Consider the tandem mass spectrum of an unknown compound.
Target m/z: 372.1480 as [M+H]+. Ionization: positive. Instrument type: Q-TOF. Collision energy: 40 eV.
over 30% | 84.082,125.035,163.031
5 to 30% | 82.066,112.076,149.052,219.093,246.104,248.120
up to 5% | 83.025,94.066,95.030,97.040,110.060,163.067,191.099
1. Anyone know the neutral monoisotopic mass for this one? 371.1394
2. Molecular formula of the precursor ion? C18H19FN5O3+
3. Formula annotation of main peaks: 248.120 C13H15FN3O+, 246.104 C13H13FN3O+, 219.093 C12H12FN2O+, 163.031 C8H4FN2O+, 149.052 C8H6FN2+, 112.076 C6H10NO+, 84.082 C5H10N+, 82.066 C5H8N+
4. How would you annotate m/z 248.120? C13H15FN3O+
5. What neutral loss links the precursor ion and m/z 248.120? C5H4N2O2
6. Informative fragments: 84.082 = tetrahydropyridinium (piperidine type)
7. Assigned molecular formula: C18H18FN5O3
8. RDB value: 12
9. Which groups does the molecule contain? urea; benzene ring; piperidine; aryl fluoride
10. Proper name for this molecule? 3-[3-(3-fluorophenyl)-1,2,4-oxadiazol-5-yl]-N-(5-methyl-1,2-oxazol-3-yl)piperidine-1-carboxamide
11. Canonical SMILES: Cc1cc(NC(=O)N2CCCC(c3nc(-c4cccc(F)c4)no3)C2)no1
